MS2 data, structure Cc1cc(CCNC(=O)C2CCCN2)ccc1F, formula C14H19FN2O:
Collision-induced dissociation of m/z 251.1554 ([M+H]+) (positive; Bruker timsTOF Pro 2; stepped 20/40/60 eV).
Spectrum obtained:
INTENSE (above 30% of base peak): [70.066 [C4H8N+], 251.156 [C14H20FN2O+]]
MODERATE (5-30%): [91.055 [C7H7+], 115.055, 137.077 [C9H10F+], 154.103 [C9H13FN+]]
FAINT (below 5%): [68.050 [C4H6N+], 109.045 [C7H6F+], 117.071, 182.099 [C10H13FNO+]]
Ion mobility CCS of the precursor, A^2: 160.8
